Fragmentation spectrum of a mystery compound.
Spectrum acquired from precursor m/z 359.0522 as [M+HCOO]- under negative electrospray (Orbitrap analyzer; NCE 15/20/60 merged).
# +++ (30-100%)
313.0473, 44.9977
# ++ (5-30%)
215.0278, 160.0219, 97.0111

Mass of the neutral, [M+HCOO]- basis: 359.0522 - 44.9982 = 314.0540 Da
For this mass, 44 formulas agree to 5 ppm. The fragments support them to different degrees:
C14H16FO3PS -0.6 ppm, 98%
C15H16ClFO2S -1.1 ppm, 98%
C16H14N2OS2 -2.4 ppm, 100%
C8H16ClFN6S2 -3.3 ppm, 98%
Formula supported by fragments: C16H14N2OS2, -2.4 ppm, RDBE 11.
Product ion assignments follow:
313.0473 C16H13N2OS2-, loss of formic acid from the adduct (CH2O2)
215.0278 C11H7N2OS-, loss of C6H8O2S
160.0219 C9H6NS-, loss of C8H9NO3S
97.0111 C5H5S-, loss of C12H10N2O3S
For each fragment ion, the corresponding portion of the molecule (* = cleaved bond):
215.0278 *C(=O)NCc1cncc(-c2cccs2)c1
160.0219 *c1cncc(-c2cccs2)c1
97.0111 *c1ccc(C)s1
Solution: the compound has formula C16H14N2OS2 and SMILES c1ncc(CNC(=O)c2ccc(C)s2)cc1-c1cccs1.
